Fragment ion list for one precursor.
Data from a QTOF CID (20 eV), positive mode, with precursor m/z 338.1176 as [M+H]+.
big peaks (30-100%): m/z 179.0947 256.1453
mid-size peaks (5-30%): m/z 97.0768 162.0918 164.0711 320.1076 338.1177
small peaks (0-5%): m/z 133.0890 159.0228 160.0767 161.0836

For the [M+H]+ case the neutral comes to 338.1176 - 1.0073 = 337.1103 Da.
Only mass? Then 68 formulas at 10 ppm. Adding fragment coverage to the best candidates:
C15H17ClFN5O -0.7 ppm, 99%
C12H20FN3O5S -1.3 ppm, 100%
C15H19N3O4S +2.1 ppm, 100%
C12H18ClF2N5O2 -4.1 ppm, 99%
C9H20N7O3PS +5.1 ppm, 100%
Candidate C15H19N3O4S preferred (+2.1 ppm, RDBE 8); candidates such as C12H20FN3O5S achieve the same coverage only with more heteroatom kinds.
With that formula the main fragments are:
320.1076 C15H18N3O3S+, loss of water (H2O)
179.0947 C10H13NO2+, loss of C5H7N2O2S
164.0711 C9H10NO2+, loss of C6H10N2O2S
162.0918 C10H12NO+, loss of C5H8N2O3S
97.0768 C5H9N2+, loss of C10H11NO4S
This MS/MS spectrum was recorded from c1(C(C)C)cccc(C(=O)O)c1NS(=O)(=O)c1c(C)cnn1C, which has the formula C15H19N3O4S.
